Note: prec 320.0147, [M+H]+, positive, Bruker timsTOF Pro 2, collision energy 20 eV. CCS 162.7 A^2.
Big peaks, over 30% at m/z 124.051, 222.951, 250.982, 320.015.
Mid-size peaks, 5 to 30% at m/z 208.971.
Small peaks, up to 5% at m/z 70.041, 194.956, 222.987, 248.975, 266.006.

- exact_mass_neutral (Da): 319.0069
- Can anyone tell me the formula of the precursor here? C12H11BrN5O+
- Which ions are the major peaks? 250.982 C10H8BrN2O+, 222.951 C8H4BrN2O+, 208.971 C8H6BrN2+
- Fragment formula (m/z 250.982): C10H8BrN2O+
- The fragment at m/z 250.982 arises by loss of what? C2H3N3
- State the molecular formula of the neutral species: C12H10BrN5O
- Equivalents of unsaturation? 10
- Functional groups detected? benzene ring, aryl bromide
- Structure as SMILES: Brc1ccccc1-c1noc(CCn2cncn2)n1
